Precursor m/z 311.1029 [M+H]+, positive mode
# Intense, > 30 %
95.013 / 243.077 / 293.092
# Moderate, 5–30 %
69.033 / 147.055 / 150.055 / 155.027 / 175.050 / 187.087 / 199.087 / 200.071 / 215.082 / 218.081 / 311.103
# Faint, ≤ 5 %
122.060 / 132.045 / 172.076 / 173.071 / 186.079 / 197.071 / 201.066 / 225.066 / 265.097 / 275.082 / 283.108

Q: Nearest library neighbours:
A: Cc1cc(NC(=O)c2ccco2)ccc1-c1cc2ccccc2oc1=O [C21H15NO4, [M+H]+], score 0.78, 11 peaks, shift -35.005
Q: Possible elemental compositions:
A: C17H14N2O4 (+0.9 ppm), C18H10N6 (-3.5 ppm), C20H13F3 (-4.2 ppm); 25 CHNOPSFCl formulas within 5 ppm
Q: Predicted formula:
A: C17H14N2O4
Q: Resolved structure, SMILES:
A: Cc1ccc(NC(=O)c2ccco2)cc1NC(=O)c1ccco1
Q: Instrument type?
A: Orbitrap ID-X
Q: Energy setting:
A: 30% (normalized)
